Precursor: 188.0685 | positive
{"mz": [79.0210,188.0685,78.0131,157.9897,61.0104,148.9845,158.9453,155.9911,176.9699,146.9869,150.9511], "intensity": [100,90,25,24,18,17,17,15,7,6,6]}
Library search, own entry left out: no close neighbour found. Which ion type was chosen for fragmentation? [M+Na]+. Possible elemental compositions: C9H11NO2 (+1.8 ppm). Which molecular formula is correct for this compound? C9H11NO2. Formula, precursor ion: C9H11NNaO2+. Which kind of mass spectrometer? Orbitrap ID-X. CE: NCE 15.
